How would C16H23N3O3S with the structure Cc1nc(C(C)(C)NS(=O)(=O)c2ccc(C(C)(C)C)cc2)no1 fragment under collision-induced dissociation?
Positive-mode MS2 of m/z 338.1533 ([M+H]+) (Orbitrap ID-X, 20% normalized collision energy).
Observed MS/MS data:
tall: 125.0708 [C6H9N2O+]
medium: 83.0602 [C4H7N2+] / 197.0631 [C10H13O2S+] / 254.1211 [C13H20NO2S+]
short: 143.0815 / 214.0898 [C10H16NO2S+]
